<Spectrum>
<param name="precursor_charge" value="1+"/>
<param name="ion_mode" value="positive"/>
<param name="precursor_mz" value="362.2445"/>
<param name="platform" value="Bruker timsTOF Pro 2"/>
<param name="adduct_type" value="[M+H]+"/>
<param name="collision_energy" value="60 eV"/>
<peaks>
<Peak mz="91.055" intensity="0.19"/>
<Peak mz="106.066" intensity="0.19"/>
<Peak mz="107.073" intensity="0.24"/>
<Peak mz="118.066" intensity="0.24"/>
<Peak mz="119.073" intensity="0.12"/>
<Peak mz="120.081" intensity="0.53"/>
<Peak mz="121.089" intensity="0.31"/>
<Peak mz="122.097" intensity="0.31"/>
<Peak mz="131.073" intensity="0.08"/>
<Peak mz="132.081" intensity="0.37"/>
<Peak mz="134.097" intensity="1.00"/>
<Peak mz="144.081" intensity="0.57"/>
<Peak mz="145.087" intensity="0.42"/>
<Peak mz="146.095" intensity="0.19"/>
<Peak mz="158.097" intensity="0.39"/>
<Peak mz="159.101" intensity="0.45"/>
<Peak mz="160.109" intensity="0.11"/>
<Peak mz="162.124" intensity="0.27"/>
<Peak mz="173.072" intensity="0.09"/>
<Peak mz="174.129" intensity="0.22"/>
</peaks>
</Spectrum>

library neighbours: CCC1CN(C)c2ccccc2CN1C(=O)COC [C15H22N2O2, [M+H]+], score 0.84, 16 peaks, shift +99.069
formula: C20H31N3O3
precursor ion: C20H32N3O3+
fragments: 158.097 C11H12N+, 144.081 C10H10N+, 134.097 C9H12N+, 132.081 C9H10N+, 122.097 C8H12N+, 121.089 C8H11N+, 120.081 C8H10N+, 107.073 C7H9N+
smiles: CCC1CN(C)c2ccccc2CN1C(=O)NCC1(OC)CCOCC1
